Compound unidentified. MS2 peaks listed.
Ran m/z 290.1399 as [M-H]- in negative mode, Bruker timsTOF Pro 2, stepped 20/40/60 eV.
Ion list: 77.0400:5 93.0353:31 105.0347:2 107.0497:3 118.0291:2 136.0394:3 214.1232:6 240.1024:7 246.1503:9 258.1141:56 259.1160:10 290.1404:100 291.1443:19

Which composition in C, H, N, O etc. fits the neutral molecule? C16H21NO4
Which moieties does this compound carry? carboxylic acid, amide, methoxy, benzene ring, piperidine
Enter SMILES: COc1ccccc1C(=O)N1CCCCC1CCC(=O)O
